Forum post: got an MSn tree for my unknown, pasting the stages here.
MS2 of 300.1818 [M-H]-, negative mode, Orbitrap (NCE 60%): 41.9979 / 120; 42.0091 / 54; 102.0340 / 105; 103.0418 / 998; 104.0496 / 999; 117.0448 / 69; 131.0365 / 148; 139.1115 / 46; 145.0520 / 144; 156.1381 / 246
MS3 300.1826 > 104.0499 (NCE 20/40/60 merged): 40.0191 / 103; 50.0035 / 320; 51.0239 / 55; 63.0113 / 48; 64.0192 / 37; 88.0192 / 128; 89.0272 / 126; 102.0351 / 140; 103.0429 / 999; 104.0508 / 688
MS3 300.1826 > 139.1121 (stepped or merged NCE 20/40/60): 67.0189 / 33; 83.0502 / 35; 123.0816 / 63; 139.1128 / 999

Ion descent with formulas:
C16H22N5O- -(C9H16N4O)-> C7H6N-
C16H22N5O- -(C7H7N5)-> C9H15O-
Q: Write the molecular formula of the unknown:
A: C16H23N5O
Q: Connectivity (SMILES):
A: CC(CC(=O)Nc1ccccc1-c1nn[nH]n1)CC(C)(C)C
Q: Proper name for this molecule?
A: 3,5,5-trimethyl-N-[2-(1H-tetraazol-5-yl)phenyl]hexanamide
